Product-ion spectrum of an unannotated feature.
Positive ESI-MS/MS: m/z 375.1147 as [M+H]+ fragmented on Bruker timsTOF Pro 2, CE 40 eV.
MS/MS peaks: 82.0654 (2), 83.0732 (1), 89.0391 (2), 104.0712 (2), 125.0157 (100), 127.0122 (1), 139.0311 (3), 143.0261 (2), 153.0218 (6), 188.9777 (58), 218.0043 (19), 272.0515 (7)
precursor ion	C16H24ClN2O4S+
formula	C16H23ClN2O4S
groups	carboxylic acid, tertiary amine, sulfonamide, benzene ring, piperidine, aryl chloride
smiles	CCN(CC(=O)O)C1CCN(S(=O)(=O)c2cccc(Cl)c2C)CC1
